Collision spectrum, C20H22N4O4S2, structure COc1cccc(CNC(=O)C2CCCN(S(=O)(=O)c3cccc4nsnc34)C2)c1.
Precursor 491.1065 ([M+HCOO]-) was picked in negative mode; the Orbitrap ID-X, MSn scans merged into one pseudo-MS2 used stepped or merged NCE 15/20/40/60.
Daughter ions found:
{"peaks": [[44.9977, 100], [57.9756, 5, "CNS-"], [91.0301, 7], [135.0021, 35, "C6H3N2S-"], [150.9967, 16], [153.0121, 32], [198.9637, 52, "C6H3N2O2S2-"], [218.0753, 6], [247.1449, 5, "C14H19N2O2-"], [445.1005, 20, "C20H21N4O4S2-"], [491.1061, 3]]}
